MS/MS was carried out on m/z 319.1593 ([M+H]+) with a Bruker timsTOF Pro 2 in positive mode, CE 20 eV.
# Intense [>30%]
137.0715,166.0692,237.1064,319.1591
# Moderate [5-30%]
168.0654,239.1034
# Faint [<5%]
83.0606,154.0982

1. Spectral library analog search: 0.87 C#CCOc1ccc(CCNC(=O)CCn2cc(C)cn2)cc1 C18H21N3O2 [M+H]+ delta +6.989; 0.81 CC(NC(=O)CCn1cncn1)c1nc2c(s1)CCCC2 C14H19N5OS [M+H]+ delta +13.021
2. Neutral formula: C16H22N4OS
3. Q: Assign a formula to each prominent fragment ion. 237.1064 C12H17N2OS+, 166.0692 C9H12NS+, 137.0715 C7H9N2O+
4. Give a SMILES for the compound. Cc1cnn(CCC(=O)NC(C)c2nc3c(s2)CCCC3)c1
5. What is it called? 3-(4-methyl-1H-pyrazol-1-yl)-N-[1-(4,5,6,7-tetrahydro-1,3-benzothiazol-2-yl)ethyl]propanamide
